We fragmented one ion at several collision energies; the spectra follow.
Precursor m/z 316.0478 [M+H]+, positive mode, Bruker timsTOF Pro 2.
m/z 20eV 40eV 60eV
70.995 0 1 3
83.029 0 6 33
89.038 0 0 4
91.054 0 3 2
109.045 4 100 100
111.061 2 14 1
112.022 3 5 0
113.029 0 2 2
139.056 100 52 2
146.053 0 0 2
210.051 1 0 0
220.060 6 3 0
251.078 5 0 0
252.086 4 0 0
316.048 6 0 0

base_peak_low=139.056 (C8H8FO+); base_peak_high=109.045 (C7H6F+)
1. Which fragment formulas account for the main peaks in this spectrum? 139.056 C8H8FO+, 111.061 C7H8F+, 109.045 C7H6F+, 83.029 C5H4F+
2. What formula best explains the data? C13H14FNO3S2
3. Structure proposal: COc1ccc(F)cc1CS(=O)(=O)Cc1csc(C)n1
